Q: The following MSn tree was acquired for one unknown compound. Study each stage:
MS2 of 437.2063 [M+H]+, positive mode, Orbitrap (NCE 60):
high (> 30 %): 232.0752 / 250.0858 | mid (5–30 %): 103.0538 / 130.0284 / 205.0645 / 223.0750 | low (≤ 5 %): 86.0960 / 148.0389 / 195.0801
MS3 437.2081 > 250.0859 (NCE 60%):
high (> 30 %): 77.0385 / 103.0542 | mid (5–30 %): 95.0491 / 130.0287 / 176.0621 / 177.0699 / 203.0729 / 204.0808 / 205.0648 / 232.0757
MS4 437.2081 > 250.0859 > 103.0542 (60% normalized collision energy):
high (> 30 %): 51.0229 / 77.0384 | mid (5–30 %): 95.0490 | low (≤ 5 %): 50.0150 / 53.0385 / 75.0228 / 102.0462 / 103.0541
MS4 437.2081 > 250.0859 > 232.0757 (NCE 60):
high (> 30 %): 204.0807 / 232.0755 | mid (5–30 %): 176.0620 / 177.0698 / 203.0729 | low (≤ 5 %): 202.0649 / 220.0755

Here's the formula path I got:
C25H29N2O5+ -(C9H17NO3)-> C16H12NO2+ -(C8H5NO2)-> C8H7+
C25H29N2O5+ -(C9H17NO3)-> C16H12NO2+ -(H2O)-> C16H10NO+
Suggest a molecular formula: C25H28N2O5
SMILES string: CCOC(=O)C(CC(C)C)NC(=O)C(Cc1ccccc1)N1C(=O)c2ccccc2C1=O
